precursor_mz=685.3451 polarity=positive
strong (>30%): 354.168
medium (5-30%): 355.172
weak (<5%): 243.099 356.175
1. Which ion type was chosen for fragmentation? [2M+Na]+
2. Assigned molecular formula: C19H25NO4
3. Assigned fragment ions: 354.168 C19H25NNaO4+
4. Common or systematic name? 2-{1-[4-(2-methylphenyl)oxane-4-carbonyl]pyrrolidin-2-yl}acetic acid
5. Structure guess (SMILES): Cc1ccccc1C1(C(=O)N2CCCC2CC(=O)O)CCOCC1
6. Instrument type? Bruker timsTOF Pro 2
7. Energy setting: 40 eV
8. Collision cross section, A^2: 246.9
